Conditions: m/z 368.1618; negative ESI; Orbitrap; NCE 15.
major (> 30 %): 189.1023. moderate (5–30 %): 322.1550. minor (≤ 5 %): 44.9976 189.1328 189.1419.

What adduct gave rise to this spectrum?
[M+HCOO]-
Possible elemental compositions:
C11H23ClFN7O (-0.2 ppm), C19H21N3O2 (+0.7 ppm), C16H25ClF3N (+2.6 ppm), C11H25N5O4S (+2.7 ppm); 16 CHNOPSFCl formulas within 5 ppm
What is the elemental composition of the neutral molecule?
C19H21N3O2
What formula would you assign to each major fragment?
322.1550 C19H20N3O2-
Which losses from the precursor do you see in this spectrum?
CH2O2 (formic acid from the adduct) to 322.1550
Hydrogen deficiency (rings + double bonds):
11
SMILES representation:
CCNC(=O)C1Cc2ccccc2N1C(=O)NCc1ccccc1
